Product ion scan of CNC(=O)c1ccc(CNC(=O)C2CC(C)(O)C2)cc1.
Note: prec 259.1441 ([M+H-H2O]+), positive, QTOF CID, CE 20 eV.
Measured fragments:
HIGH (30-100%) | 148.076 [C9H10NO+] 120.081 [C8H10N+]
MID (5-30%) | 259.145 [C15H19N2O2+] 228.102 [C14H14NO2+]
LOW (0-5%) | 95.049 [C6H7O+]
Collision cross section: 175.6
